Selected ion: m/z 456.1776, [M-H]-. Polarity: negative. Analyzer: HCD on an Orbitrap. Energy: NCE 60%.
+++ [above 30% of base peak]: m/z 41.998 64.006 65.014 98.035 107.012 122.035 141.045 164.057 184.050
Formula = C24H23N7O3
Smiles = O=C(Cn1cnc2c(nnn2-c2ccccc2)c1=O)NCc1ccccc1CN1CCCC1=O
